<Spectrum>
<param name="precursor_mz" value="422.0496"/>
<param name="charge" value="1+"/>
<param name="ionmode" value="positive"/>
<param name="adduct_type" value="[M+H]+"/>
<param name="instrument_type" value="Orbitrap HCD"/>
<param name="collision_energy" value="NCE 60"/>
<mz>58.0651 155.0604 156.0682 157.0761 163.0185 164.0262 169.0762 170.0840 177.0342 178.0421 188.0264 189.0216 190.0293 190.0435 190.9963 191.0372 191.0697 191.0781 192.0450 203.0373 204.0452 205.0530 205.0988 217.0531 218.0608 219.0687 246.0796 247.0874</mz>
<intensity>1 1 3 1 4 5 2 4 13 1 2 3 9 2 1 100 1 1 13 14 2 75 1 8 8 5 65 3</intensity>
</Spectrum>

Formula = C19H17Cl2N3O2S
Smiles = O=S(=O)(c1ccc(Cl)cc1)N1CCN(c2ccnc3cc(Cl)ccc23)CC1
